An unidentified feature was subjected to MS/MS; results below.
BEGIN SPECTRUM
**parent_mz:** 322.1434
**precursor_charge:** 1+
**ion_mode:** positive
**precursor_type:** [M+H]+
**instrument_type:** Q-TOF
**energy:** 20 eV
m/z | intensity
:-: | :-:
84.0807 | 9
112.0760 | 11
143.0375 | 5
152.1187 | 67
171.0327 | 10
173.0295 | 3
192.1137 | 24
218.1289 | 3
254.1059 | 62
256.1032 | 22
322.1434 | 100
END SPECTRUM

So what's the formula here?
C15H20ClN5O
Annotated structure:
Cc1nn(CC(=O)N2CCCC2Cn2cccn2)c(C)c1Cl
What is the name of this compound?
2-(4-chloro-3,5-dimethyl-1H-pyrazol-1-yl)-1-{2-[(1H-pyrazol-1-yl)methyl]pyrrolidin-1-yl}ethan-1-one
